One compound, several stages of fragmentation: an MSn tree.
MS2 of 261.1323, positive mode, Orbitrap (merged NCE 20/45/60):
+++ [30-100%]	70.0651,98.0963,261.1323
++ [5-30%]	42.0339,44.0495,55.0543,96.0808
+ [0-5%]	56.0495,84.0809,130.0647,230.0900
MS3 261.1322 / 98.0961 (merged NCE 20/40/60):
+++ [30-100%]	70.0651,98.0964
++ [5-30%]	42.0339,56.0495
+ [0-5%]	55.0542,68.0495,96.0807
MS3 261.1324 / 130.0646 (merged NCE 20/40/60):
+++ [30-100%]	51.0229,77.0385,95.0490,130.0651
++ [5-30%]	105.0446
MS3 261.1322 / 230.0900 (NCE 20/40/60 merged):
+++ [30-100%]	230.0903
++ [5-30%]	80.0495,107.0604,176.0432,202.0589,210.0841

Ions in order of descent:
C11H16F3N4+, minus C5H4F3N3 gives C6H12N+
C11H16F3N4+, minus CH5N gives C10H11F3N3+
adduct	[M+H]+
formula	C11H15F3N4
smiles	CN1CCCC1CNc1nccc(C(F)(F)F)n1
